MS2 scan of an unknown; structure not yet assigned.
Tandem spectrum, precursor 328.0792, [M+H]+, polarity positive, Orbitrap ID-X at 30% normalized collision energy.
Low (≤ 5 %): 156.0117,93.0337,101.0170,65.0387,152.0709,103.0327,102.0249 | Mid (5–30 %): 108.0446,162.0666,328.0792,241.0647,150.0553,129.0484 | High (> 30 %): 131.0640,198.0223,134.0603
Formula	C13H17N3O3S2
Groups	amide, sulfonamide, thioether, benzene ring
Smiles	CCSC1=NCCN1S(=O)(=O)c1ccc(NC(C)=O)cc1
